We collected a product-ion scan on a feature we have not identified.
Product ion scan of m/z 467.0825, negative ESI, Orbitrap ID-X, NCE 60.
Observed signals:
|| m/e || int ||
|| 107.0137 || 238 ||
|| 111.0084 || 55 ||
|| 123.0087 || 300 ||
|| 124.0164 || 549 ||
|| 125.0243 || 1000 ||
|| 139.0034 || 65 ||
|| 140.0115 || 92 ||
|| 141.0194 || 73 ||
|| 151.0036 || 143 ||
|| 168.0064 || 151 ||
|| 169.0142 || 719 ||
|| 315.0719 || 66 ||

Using [M-H]-, the arithmetic 467.0825 + 1.0073 gives 468.0898 Da for M.
Formula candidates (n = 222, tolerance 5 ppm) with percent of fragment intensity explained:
C15H21ClN4O11 +0.5 ppm, 100%
C18H22F2O10S -0.9 ppm, 100%
C14H13FN10O8 -0.9 ppm, 100%
C20H20O13 -1.3 ppm, 100%
Result: C20H20O13 (-1.3 ppm, RDBE 11). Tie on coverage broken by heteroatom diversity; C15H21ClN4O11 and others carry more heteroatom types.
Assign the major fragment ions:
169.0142 C7H5O5-, loss of C13H14O8; gallate
125.0243 C6H5O3-, loss of C14H14O10
124.0164 C6H4O3-, loss of C14H15O10
123.0087 C6H3O3-, loss of C14H16O10
107.0137 C6H3O2-, loss of C14H16O11
Identified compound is Ginnalin a; C20H20O13; O=C(OCC1OCC(OC(=O)c2cc(O)c(O)c(O)c2)C(O)C1O)c1cc(O)c(O)c(O)c1
Predicted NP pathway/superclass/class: Shikimates and Phenylpropanoids > Phenolic acids (C6-C1)
Genus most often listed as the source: Acer
